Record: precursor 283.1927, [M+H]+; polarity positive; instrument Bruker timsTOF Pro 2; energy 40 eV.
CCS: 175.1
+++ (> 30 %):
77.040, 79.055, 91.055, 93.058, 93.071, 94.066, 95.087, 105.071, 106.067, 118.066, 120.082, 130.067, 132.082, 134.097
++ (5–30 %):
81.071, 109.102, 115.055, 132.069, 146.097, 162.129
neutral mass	282.1844
precursor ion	C17H23N4+
fragments	95.087 C7H11+; 94.066 C6H8N+; 91.055 C7H7+
diagnostic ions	77.040 = phenyl
formula	C17H22N4
rdbe	9
smiles	c1ccc(-n2cc(CNC3CCC4(CC3)CC4)nn2)cc1
